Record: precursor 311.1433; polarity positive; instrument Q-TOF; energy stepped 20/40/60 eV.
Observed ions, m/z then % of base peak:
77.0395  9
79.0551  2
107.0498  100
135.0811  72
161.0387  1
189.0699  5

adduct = [M+H]+
diagnostic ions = 107.0498 = hydroxybenzyl; 77.0395 = phenyl
formula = C15H22N2O3S
smiles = S(=O)(=O)(NCc1ccc(OCC)cc1)N1CC2CCC1C2
